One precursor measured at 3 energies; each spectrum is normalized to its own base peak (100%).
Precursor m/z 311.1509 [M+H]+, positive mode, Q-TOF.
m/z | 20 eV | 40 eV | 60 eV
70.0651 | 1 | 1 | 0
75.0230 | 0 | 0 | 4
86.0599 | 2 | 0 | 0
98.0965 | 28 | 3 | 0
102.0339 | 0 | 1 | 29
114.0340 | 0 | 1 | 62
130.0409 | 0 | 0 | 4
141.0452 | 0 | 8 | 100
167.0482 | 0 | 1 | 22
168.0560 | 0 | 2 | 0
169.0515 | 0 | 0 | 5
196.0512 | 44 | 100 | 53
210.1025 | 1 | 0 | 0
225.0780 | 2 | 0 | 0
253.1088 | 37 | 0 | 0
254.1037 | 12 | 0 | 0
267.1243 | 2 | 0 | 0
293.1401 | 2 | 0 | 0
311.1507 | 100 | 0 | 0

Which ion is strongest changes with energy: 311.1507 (C17H19N4O2+) at the low end, 141.0452 (C9H5N2+) at the high end.
Which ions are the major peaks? 254.1037 C15H14N2O2+; 253.1088 C14H13N4O+; 196.0512 C11H6N3O+; 141.0452 C9H5N2+; 102.0339 C7H4N+; 98.0965 C6H12N+. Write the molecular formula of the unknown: C17H18N4O2. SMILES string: C(#N)c1cccc(-n2ccc(C(=O)N3CCCOC(C)C3)n2)c1.
